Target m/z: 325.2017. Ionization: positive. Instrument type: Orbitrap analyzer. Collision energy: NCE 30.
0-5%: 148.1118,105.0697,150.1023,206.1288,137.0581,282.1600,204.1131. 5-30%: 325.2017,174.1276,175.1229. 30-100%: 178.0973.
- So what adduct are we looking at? [M+H]+
- MONOISOTOPIC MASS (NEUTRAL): 324.1950
- Parent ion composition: C19H25N4O+
- Dominant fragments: 178.0973 C9H12N3O+, 175.1229 C11H15N2+, 174.1276 C12H16N+, 148.1118 C10H14N+, 105.0697 C8H9+
- Peak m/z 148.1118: C10H14N+
- Which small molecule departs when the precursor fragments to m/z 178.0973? C10H13N
- Formula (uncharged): C19H24N4O
- Sum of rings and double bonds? 10
- Detected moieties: tertiary amine, aniline nitrogen, benzene ring, piperazine
- Give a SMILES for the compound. O=c1c(N2CCN(CCc3ccccc3)CC2)nccn1C1CC1
- Compound: 1-cyclopropyl-3-[4-(2-phenylethyl)piperazin-1-yl]-1,2-dihydropyrazin-2-one
